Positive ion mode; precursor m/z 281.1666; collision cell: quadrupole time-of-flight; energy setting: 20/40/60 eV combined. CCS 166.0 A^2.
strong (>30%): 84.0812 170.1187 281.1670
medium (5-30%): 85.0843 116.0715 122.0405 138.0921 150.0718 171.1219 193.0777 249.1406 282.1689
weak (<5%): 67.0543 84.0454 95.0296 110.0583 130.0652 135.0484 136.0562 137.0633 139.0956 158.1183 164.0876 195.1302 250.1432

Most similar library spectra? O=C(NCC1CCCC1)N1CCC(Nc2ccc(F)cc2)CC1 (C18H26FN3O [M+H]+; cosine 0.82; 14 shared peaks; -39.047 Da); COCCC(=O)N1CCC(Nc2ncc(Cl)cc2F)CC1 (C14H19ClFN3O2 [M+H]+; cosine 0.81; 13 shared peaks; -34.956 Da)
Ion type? [M+H]+
MONOISOTOPIC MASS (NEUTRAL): 280.1587
Candidate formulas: C15H21FN2O2 (+2.2 ppm), C13H26FO3P (-3.7 ppm), C14H26ClFO2 (-4.3 ppm), C18H20N2O (+6.3 ppm), C8H18F2N8O (+7.7 ppm); 13 CHNOPSFCl formulas within 10 ppm
Q: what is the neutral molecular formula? C15H21FN2O2
Major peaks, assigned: 170.1187 C9H16NO2+, 122.0405 C7H5FN+, 84.0812 C5H10N+
What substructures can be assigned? amide; methoxy; aniline nitrogen; benzene ring; piperidine; aryl fluoride
Molecular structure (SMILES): COCCC(=O)N1CCC(Nc2ccccc2F)CC1
